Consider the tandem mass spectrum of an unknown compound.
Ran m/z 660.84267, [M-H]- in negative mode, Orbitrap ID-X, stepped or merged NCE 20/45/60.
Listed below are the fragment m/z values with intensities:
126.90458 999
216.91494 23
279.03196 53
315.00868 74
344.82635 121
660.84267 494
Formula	C22H14Cl2I2N2O2
Name	Closantel
Smiles	Cc1cc(C(C#N)c2ccc(Cl)cc2)c(Cl)cc1NC(=O)c1cc(I)cc(I)c1O
